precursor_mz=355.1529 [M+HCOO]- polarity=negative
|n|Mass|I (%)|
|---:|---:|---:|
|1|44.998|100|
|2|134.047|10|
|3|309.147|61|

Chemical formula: C16H18N6O. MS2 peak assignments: 309.147 C16H17N6O-, 134.047 C5H4N5-. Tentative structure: CC(NC(=O)CCn1cnc2c(N)ncnc21)c1ccccc1. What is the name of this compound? 3-(6-amino-9H-purin-9-yl)-N-[(1S)-1-phenylethyl]propanamide. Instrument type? Orbitrap ID-X. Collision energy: NCE 15%.
